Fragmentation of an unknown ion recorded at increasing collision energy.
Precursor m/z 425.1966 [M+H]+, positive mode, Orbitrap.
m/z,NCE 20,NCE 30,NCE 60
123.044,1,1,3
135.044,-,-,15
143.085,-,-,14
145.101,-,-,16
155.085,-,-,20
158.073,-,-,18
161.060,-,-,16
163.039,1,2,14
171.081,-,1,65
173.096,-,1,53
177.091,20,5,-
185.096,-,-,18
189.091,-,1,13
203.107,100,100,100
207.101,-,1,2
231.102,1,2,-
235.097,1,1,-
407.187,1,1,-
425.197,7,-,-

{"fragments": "203.107 C13H15O2+, 189.091 C12H13O2+, 185.096 C13H13O+, 177.091 C11H13O2+, 173.096 C12H13O+, 171.081 C12H11O+, 163.039 C9H7O3+, 161.060 C10H9O2+", "formula": "C25H28O6", "class": "Phenylpropanoids and polyketides > Stilbenes", "name": "Dihydromunduletone", "smiles": "COc1c(CC(=O)c2cc3c(cc2O)OC(C)(C)C(O)C3)ccc2c1C=CC(C)(C)O2"}
